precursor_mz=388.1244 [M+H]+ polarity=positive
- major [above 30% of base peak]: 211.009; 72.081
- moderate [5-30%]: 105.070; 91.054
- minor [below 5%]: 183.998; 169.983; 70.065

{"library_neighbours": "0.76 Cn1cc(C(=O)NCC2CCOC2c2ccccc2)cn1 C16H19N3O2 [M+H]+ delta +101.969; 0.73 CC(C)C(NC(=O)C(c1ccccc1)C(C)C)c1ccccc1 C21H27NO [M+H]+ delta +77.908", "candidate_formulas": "C13H21F3N3O5P (+0.1 ppm), C20H22ClN3OS (-0.2 ppm), C13H18F5N5OS (+4.9 ppm); 66 CHNOPSFCl formulas within 5 ppm", "formula": "C20H22ClN3OS", "fragments": "211.009 C9H8ClN2S+, 169.983 C7H5ClNS+, 105.070 C8H9+, 91.054 C7H7+, 72.081 C4H10N+", "smiles": "CN(C)CCN(C(=O)CCc1ccccc1)c1nc2c(Cl)cccc2s1", "instrument": "Orbitrap ID-X", "collision_energy": "60% (normalized)"}
